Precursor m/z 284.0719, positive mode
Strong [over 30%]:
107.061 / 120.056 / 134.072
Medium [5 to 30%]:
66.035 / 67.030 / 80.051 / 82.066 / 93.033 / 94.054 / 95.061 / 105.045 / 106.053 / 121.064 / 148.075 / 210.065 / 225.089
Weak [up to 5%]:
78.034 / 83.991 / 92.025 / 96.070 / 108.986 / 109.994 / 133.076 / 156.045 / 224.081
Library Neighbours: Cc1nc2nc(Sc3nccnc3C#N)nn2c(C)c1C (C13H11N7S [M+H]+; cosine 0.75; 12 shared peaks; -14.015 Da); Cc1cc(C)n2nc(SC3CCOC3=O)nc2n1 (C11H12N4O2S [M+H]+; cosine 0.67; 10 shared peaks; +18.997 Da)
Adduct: [M+H]+
Neutral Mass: 283.0640
Formula: C12H9N7S
Fragments: 148.075 C7H8N4+
Groups: nitrile, pyrimidine
Smiles: Cc1cc(C)n2nc(Sc3nccnc3C#N)nc2n1
Instrument: Bruker timsTOF Pro 2
Collision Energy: 60 eV
Ccs: 162.1
